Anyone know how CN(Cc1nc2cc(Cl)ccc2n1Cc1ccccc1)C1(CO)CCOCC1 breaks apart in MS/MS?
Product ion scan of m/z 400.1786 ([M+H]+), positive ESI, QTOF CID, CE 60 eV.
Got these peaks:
**large [30-100%]** 91.055 / 253.054 / 255.069
**medium [5-30%]** 97.066 / 114.093 / 218.085 / 219.093 / 240.046
**small [0-5%]** 165.022 / 177.022 / 205.076
